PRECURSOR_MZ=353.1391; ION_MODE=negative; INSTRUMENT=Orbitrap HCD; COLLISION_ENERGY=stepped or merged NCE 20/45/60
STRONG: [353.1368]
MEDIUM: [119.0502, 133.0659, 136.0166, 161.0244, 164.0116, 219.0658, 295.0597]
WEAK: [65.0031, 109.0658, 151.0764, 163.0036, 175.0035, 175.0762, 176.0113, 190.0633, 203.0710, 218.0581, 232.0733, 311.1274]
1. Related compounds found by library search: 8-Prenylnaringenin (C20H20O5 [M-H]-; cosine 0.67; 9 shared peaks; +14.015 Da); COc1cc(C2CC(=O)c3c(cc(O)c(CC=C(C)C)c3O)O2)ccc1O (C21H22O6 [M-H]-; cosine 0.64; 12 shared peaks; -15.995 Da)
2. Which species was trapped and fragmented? [M-H]-
3. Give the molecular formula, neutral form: C21H22O5
4. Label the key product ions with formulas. 219.0658 C12H11O4-; 164.0116 C8H4O4-; 136.0166 C7H4O3-; 133.0659 C9H9O-; 119.0502 C8H7O-
5. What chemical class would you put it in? Flavans
6. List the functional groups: ketone; phenol; methoxy; benzene ring; prenyl
7. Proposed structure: c1(O)c(CC=C(C)C)c(O)cc2c1C(=O)CC(c1ccc(OC)cc1)O2
